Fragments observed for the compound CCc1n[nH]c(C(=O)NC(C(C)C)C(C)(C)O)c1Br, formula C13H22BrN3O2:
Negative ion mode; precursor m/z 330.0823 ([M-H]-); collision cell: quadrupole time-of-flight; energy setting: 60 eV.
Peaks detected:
over 30% | 78.919 [Br-]
5 to 30% | 117.930 172.972 [C5H6BrN2-]
Ion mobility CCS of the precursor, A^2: 173.2
